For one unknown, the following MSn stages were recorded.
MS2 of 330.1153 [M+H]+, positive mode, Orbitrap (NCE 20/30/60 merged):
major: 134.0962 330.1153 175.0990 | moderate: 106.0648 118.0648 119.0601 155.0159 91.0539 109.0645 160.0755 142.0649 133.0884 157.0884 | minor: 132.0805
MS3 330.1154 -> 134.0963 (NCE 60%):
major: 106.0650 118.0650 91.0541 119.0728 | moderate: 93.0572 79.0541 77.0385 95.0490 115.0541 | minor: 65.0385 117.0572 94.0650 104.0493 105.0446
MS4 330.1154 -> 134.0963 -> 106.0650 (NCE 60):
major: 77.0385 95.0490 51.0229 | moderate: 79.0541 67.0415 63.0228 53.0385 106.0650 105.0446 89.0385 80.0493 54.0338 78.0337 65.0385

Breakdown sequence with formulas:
C18H20NO3S+ -(C9H8O3S)-> C9H12N+ -(C2H4)-> C7H8N+
- Determine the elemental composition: C18H19NO3S
- Canonical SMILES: Cc1ccc(S(=O)(=O)CC(=O)N2c3ccccc3CC2C)cc1
